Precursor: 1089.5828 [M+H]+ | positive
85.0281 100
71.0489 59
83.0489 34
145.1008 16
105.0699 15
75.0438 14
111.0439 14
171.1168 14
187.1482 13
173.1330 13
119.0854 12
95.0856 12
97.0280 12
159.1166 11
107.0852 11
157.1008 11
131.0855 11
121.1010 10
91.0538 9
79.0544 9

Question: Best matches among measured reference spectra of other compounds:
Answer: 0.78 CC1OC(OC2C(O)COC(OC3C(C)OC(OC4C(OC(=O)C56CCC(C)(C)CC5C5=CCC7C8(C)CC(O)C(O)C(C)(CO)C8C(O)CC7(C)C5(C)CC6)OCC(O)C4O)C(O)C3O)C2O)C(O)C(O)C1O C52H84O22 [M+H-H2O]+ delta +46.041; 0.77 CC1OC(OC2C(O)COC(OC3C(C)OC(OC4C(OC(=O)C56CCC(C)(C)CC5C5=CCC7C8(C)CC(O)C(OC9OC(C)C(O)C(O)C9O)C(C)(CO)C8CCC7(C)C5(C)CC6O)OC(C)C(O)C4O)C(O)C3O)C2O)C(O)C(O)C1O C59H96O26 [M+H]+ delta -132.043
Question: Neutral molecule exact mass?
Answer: 1088.5767
Question: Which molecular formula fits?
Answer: C54H88O22
Question: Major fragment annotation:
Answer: 111.0439 C6H7O2+; 97.0280 C5H5O2+; 85.0281 C4H5O2+; 83.0489 C5H7O+; 75.0438 C3H7O2+; 71.0489 C4H7O+
Question: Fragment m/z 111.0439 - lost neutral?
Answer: C48H82O20
Question: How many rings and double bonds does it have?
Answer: 11
Question: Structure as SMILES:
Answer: CC1OC(OC2C(OC3CCC4(C)C(CCC5(C)C4C=CC46OCC7(CCC(C)(C)CC74)C(OC4OC(C)C(O)C(O)C4O)CC56C)C3(C)CO)OC(CO)C(O)C2OC2OC(CO)C(O)C(O)C2O)C(O)C(O)C1O
Question: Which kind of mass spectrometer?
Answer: Orbitrap ID-X
Question: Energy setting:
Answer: NCE 60%
